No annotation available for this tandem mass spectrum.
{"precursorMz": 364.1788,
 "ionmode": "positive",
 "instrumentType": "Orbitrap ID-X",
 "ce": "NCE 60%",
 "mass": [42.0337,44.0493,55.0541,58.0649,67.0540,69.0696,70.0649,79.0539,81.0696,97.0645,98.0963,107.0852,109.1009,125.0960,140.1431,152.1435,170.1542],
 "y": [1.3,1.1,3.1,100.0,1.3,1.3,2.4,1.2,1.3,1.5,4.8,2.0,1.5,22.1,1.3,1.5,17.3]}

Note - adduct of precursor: [M+H]+. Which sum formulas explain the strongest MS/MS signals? 170.1542 C10H20NO+; 125.0960 C8H13O+; 98.0963 C6H12N+; 58.0649 C3H8N+; 55.0541 C4H7+. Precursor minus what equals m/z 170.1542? C9H7ClN2O. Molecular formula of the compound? C19H26ClN3O2. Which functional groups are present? alcohol, tertiary amine, benzene ring, piperidine, aryl chloride. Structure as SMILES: N1(CCc2nc(-c3cccc(Cl)c3)no2)CCCC(CO)(C(C)C)C1.
